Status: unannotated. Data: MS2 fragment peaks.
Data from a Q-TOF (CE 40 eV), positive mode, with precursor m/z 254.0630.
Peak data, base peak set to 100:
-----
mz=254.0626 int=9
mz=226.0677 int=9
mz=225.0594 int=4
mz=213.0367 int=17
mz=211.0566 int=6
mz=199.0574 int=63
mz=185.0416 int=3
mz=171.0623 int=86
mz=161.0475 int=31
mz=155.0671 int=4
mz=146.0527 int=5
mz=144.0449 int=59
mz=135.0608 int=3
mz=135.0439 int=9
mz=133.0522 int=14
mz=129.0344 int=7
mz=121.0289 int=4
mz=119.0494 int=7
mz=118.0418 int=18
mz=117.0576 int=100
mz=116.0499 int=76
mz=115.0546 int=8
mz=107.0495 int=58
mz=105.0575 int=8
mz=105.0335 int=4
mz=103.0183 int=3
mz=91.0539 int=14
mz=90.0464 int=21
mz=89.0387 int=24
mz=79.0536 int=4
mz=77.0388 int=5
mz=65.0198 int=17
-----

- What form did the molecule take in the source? [M+H]+
- Which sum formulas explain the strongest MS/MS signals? 144.0449 C9H6NO+, 117.0576 C8H7N+, 116.0499 C8H6N+
- The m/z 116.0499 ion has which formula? C8H6N+
- Empirical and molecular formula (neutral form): C12H9F2NO3
- Can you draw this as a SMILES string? n1coc(-c2ccc(C(=O)OCC(F)F)cc2)c1
